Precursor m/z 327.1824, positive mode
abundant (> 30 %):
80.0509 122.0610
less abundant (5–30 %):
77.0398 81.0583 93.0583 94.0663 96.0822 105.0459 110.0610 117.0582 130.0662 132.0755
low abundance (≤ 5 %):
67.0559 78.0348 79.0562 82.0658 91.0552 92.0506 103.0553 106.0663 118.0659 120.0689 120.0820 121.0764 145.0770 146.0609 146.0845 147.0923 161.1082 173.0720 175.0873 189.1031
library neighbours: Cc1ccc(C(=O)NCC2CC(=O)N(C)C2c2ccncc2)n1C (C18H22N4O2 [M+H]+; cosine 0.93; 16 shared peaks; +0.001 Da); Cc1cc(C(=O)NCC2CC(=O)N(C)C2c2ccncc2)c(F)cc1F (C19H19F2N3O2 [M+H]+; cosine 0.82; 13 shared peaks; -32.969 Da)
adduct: [M+H]+
formula: C18H22N4O2
smiles: Cc1ccn(C)c1C(=O)NCC1CC(=O)N(C)C1c1ccncc1
instrument: Bruker timsTOF Pro 2
collision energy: 60 eV
ccs: 185.0
